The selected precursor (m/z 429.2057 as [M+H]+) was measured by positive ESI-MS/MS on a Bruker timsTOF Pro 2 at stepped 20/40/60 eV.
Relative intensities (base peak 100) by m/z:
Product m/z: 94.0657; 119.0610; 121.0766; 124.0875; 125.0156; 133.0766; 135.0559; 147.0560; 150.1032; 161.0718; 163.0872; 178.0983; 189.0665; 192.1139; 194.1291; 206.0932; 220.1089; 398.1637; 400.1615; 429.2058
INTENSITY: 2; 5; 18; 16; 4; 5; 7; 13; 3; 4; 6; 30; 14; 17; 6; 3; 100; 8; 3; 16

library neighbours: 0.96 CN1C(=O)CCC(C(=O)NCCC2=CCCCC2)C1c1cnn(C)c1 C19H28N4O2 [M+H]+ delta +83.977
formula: C23H29ClN4O2
fragments: 220.1089 C11H14N3O2+; 178.0983 C9H12N3O+; 121.0766 C7H9N2+
smiles: CN1C(=O)CCC(C(=O)NCC2(c3cccc(Cl)c3)CCCC2)C1c1cnn(C)c1
